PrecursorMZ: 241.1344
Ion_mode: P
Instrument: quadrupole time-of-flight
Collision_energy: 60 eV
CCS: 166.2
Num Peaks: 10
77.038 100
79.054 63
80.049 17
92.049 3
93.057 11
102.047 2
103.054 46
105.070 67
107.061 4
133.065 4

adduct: [M+H]+
formula: C15H16N2O
smiles: Cc1cc(C)cc(C(=O)NCc2ccncc2)c1
